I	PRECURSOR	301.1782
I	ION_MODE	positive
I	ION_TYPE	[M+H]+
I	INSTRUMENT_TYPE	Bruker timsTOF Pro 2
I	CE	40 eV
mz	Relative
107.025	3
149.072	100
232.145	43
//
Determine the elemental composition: C15H20N6O. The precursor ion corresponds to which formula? C15H21N6O+. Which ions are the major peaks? 232.145 C13H18N3O+, 149.072 C8H9N2O+, 107.025 C5H3N2O+. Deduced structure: C1(Cn2ccnn2)CCCN1C(=O)c1cn2c(n1)CCCC2.
